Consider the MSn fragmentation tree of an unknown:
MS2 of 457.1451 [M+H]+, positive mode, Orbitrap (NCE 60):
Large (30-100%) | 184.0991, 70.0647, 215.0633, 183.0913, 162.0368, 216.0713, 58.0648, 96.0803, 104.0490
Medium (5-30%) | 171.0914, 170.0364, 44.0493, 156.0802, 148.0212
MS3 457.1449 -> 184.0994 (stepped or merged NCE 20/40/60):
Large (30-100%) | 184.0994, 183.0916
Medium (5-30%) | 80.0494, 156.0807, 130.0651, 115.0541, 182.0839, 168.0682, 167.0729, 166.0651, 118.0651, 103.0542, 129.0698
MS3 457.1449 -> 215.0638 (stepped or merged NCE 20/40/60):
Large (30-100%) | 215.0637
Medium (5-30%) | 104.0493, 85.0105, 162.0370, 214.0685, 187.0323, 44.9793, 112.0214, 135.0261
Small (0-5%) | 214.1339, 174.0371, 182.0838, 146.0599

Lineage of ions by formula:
C23H26ClN4O2S+ -(C11H14ClN2O2S)-> C12H12N2+
C23H26ClN4O2S+ -(C11H15ClN2O2)-> C12H11N2S+
formula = C23H25ClN4O2S
smiles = COc1ccc(NC(=O)CSC2=NC3(CCN(C)CC3)N=C2c2ccccc2)cc1Cl
